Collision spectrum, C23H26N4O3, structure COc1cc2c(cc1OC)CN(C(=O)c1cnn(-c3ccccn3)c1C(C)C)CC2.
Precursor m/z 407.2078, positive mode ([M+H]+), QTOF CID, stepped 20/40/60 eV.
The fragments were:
high, >30%: 214.098 [C12H12N3O+] / 407.208 [C23H27N4O3+]
mid, 5-30%: 186.103 [C11H12N3+] / 78.034 [C5H4N+]
low, <5%: 159.088 / 199.074 / 143.074 [C10H9N+] / 171.079
Collision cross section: 204.1
